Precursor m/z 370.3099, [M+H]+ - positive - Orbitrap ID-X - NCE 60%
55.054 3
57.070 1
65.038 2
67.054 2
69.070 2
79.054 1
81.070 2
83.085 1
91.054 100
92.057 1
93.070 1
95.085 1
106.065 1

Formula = C25H39NO
Fragments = 91.054 C7H7+, 55.054 C4H7+
Diagnostic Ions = 91.054 = benzyl/tropylium
Class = Lipids and lipid-like molecules > Fatty Acyls
Np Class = Fatty acids / Fatty amides / N-acyl amines
Groups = amide, benzene ring, long alkyl chain
Name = N-Benzyl Linoleamide
Smiles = CCCCCC=CCC=CCCCCCCCC(=O)NCc1ccccc1
Reported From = Lepidium meyenii, Heliopsis helianthoides
